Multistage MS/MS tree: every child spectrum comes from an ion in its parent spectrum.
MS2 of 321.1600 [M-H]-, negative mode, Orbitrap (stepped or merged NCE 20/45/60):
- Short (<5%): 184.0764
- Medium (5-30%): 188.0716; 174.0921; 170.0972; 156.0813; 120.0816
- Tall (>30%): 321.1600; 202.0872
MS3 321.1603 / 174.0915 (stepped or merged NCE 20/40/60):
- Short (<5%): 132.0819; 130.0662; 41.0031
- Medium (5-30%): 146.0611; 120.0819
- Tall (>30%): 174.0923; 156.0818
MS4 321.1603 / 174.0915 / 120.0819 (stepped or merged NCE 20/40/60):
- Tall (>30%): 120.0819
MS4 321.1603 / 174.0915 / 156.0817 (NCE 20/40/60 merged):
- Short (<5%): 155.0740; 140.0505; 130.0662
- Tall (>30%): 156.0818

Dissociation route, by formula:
C20H21N2O2-, minus C9H9NO gives C11H12NO-, minus C3H2O gives C8H10N-
C20H21N2O2-, minus C9H9NO gives C11H12NO-, minus H2O gives C11H10N-
formula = C20H22N2O2
name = 1-benzyl-N-(2,6-dimethylphenyl)-5-oxopyrrolidine-3-carboxamide
smiles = Cc1cccc(C)c1NC(=O)C1CC(=O)N(Cc2ccccc2)C1
